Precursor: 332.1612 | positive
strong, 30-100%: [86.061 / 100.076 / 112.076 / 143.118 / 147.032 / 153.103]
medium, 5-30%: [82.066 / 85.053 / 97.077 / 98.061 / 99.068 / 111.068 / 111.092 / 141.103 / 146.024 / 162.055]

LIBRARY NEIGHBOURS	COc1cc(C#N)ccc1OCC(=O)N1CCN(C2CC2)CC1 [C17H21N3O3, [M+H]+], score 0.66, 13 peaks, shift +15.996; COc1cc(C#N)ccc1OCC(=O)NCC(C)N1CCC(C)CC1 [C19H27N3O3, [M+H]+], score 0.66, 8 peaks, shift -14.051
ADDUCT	[M+H]+
FORMULA	C17H21N3O4
FRAGMENTS	153.103 C8H13N2O+, 147.032 C8H5NO2+, 143.118 C7H15N2O+, 112.076 C6H10NO+, 86.061 C4H8NO+
DIAGNOSTIC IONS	100.076 = methylene-morpholinium
SMILES	COc1cc(C#N)ccc1OCC(=O)N1CCN2CCOCC2C1
INSTRUMENT	Bruker timsTOF Pro 2
COLLISION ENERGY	40 eV
CCS	176.2
